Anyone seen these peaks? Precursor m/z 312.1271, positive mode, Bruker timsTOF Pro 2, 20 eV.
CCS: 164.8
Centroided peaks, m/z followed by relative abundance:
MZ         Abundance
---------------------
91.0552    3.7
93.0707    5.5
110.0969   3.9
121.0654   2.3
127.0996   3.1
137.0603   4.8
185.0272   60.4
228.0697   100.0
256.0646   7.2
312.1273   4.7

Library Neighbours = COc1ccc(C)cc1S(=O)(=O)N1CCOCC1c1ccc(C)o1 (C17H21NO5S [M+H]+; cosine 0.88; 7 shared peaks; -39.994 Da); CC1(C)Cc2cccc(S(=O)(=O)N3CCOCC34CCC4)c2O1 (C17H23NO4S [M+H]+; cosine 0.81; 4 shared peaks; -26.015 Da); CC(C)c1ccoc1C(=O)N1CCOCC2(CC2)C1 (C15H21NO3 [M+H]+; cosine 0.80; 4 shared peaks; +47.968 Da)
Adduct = [M+H]+
Neutral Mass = 311.1191
Formula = C15H21NO4S
Precursor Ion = C15H22NO4S+
Fragments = 256.0646 C11H14NO4S+; 228.0697 C10H14NO3S+; 185.0272 C8H9O3S+
Smiles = COc1ccc(C)cc1S(=O)(=O)N1CCOCC1C1CC1
